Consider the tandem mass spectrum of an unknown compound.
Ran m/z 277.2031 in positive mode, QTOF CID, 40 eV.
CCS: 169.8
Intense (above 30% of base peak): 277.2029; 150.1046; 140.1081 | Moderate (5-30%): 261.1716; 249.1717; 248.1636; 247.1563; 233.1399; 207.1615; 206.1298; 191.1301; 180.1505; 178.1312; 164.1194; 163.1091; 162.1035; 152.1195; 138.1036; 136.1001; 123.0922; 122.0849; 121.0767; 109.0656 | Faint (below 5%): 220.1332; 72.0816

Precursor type [M+H]+; M(neutral) = 277.2031 - 1.0073 = 276.1958 Da.
Formula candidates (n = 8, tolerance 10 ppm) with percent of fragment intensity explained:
C12H25FN4O2 -1.2 ppm, 68%
C15H24N4O +2.9 ppm, 93%
C13H29N2O2P -3.0 ppm, 79%
C8H21FN10 +8.5 ppm, 54%
The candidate C15H24N4O wins on explained fragment intensity; error +2.9 ppm, RDBE 6.
How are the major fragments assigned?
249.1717 C13H21N4O+, loss of ethylene (C2H4)
248.1636 C13H20N4O+, loss of C2H5
191.1301 C10H15N4+, loss of C5H10O
180.1505 C10H18N3+, loss of C5H7NO
164.1194 C9H14N3+, loss of C6H11NO
150.1046 C8H12N3+, loss of C7H13NO
140.1081 C8H14NO+, loss of C7H11N3
138.1036 C7H12N3+, loss of C8H13NO
122.0849 C7H10N2+, loss of C8H15N2O
Product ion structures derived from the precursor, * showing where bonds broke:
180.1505 *C(CC)N(*)c1ccnc(C(C)C)n1
164.1194 *CCN(*)c1ccnc(C(C)C)n1
150.1046 *CN(*)c1ccnc(C(C)C)n1
140.1081 *CCN(CC)C(=O)C(*)CC
Pretty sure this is 1,3-diethyl-4-[2-(propan-2-yl)pyrimidin-4-yl]piperazin-2-one, C15H24N4O, SMILES CCC1C(=O)N(CC)CCN1c1ccnc(C(C)C)n1.
